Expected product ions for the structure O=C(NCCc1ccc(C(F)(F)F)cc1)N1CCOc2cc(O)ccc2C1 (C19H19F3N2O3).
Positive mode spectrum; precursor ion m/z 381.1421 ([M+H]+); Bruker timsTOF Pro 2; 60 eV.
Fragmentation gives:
peaks <- data.frame(mzs = c(81.071, 91.055, 93.035, 107.050, 109.066, 111.045, 121.065, 123.045, 133.046, 137.060, 153.052, 173.058),
  intensities = c(16, 25, 15, 18, 26, 12, 38, 100, 86, 32, 60, 22),
  annotation = c("C6H9+", NA, NA, NA, NA, NA, "C8H9O+", NA, NA, NA, NA, "C9H8F3+"))
